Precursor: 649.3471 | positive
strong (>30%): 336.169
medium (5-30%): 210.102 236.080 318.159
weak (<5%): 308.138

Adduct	[2M+Na]+
Formula	C18H23N3O2
Fragments	318.159 C18H21N3NaO+; 236.080 C12H11N3NaO+; 210.102 C13H12N3+
Smiles	Cc1ccc(-n2nc(NC(=O)C(C)(O)C3CCC3)cc2C)cc1
Instrument	Bruker timsTOF Pro 2
Collision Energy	60 eV
Ccs	251.3
